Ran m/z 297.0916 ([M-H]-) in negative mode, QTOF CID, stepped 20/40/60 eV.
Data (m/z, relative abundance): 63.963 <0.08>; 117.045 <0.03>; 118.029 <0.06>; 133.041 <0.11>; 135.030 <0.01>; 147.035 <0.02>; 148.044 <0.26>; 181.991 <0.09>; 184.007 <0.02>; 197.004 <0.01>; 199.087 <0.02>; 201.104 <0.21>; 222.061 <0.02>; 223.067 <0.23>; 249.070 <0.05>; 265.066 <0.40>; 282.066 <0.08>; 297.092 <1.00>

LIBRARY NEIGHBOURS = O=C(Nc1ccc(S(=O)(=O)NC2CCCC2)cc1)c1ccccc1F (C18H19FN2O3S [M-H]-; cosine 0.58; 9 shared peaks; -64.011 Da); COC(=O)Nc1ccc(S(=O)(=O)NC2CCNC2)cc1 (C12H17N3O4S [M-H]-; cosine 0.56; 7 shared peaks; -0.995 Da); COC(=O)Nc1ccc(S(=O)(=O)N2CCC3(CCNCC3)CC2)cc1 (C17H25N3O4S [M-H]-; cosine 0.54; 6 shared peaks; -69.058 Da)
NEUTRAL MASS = 298.0987
FORMULA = C13H18N2O4S
FRAGMENTS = 265.066 C12H13N2O3S-, 223.067 C11H13NO2S-, 181.991 C7H4NO3S-, 148.044 C5H10NO2S-, 63.963 O2S-
NEUTRAL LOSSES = CH4O (methanol) to 265.066
SMILES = CONC(=O)c1cccc(S(=O)(=O)NC2CCCC2)c1
